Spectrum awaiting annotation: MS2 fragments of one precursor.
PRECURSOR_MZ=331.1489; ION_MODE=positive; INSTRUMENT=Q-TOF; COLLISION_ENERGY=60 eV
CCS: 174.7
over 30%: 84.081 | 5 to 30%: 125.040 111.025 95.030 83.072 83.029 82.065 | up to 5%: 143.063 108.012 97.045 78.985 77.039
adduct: [M+H]+
formula: C15H23FN2O3S
smiles: CC(COc1ccc(F)cc1)NC1CCN(S(C)(=O)=O)CC1
name: N-[1-(4-fluorophenoxy)propan-2-yl]-1-methanesulfonylpiperidin-4-amine
